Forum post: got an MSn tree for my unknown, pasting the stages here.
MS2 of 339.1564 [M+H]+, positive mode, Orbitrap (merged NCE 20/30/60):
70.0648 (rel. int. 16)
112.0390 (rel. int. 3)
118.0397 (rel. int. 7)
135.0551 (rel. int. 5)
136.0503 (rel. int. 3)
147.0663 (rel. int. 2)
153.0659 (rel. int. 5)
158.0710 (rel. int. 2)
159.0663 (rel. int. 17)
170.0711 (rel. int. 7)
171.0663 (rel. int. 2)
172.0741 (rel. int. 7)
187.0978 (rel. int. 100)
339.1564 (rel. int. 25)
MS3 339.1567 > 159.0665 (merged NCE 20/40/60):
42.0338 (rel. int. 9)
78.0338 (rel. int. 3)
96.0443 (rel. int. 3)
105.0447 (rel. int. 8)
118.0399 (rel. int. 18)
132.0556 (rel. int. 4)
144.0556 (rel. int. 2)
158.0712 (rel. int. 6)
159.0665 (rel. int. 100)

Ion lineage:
C17H19N6O2+ -(C9H12N2O2)-> C8H7N4+
Formula: C17H18N6O2
Smiles: CNC(=O)c1cc(OC2CCN(c3ncnc4[nH]ccc34)C2)ccn1
